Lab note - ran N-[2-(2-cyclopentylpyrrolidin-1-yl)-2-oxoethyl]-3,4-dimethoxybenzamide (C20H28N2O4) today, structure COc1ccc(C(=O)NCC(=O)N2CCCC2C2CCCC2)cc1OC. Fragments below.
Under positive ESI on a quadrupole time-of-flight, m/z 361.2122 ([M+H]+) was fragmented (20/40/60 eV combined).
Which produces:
**major** 140.1443 [C9H18N+]	165.0556 [C9H9O3+]
**moderate** 77.0390 [C6H5+]	81.0703 [C6H9+]	122.0366 [C7H6O2+]	137.0604 [C8H9O2+]	222.0767 [C11H12NO4+]
**minor** 123.1173 [C9H15+]
